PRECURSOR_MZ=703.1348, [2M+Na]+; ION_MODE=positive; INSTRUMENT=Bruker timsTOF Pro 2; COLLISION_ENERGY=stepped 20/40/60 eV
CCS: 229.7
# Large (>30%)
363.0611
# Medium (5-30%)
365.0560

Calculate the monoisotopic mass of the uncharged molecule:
340.0715
Composition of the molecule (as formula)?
C15H17FN2O2S2
